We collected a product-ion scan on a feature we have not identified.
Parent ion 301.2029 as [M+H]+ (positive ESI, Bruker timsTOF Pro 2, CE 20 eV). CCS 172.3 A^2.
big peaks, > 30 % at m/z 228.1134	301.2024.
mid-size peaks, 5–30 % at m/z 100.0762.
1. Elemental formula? C17H24N4O
2. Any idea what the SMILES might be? n1c(C2CCN(C(=O)N(C)C(C)C)CC2)[nH]c2ccccc12
